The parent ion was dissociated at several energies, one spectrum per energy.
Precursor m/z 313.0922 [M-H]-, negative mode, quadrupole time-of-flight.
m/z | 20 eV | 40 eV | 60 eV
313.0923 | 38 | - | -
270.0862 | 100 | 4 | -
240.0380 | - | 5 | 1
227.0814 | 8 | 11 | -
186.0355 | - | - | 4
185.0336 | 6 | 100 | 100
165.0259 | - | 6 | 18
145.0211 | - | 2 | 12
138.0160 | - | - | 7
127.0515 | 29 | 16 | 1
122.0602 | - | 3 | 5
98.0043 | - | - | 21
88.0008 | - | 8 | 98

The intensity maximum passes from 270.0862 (C12H11F3N3O-) at low energy to 185.0336 (C8H4F3N2-) at high energy.
Fragments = 270.0862 C12H11F3N3O-, 185.0336 C8H4F3N2-, 165.0259 C8H3F2N2-, 145.0211 C8H2FN2-, 127.0515 C5H7N2O2-
Formula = C13H13F3N4O2
Smiles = CCC(NC(=O)c1ccc2nc(C(F)(F)F)cn2c1)C(N)=O
